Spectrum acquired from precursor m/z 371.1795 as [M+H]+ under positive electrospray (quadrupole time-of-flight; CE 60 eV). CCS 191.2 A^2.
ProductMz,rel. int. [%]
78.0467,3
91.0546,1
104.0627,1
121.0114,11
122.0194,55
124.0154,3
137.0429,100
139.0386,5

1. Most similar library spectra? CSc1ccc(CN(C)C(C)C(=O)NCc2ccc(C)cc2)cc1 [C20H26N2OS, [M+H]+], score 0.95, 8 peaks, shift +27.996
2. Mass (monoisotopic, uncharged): 370.1715
3. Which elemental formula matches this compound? C21H26N2O2S
4. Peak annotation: 137.0429 C8H9S+; 122.0194 C7H6S+; 121.0114 C7H5S+; 78.0467 C6H6+
5. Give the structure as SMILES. COc1ccc2c(c1)CCCN2C(=O)CN(C)Cc1ccc(SC)cc1
